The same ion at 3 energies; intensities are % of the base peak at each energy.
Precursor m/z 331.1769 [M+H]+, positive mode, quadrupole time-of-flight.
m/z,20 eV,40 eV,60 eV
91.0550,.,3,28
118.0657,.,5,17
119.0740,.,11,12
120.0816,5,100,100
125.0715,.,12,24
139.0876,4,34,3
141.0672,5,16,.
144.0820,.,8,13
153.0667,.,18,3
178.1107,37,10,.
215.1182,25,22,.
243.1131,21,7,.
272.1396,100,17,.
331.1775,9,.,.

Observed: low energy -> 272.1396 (C15H18N3O2+) base peak; high energy -> 120.0816 (C8H10N+) base peak.
Exercise: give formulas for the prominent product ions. 272.1396 C15H18N3O2+, 243.1131 C14H15N2O2+, 178.1107 C10H14N2O+, 153.0667 C7H9N2O2+, 144.0820 C10H10N+, 141.0672 C6H9N2O2+, 125.0715 C6H9N2O+, 120.0816 C8H10N+
Give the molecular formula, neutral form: C17H22N4O3
Top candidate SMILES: Cc1cccc(N(CCC(N)=O)Cc2cc(=O)n(C)c(=O)n2C)c1
What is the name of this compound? 3-{[(1,3-dimethyl-2,6-dioxo-1,2,3,6-tetrahydropyrimidin-4-yl)methyl](3-methylphenyl)amino}propanamide
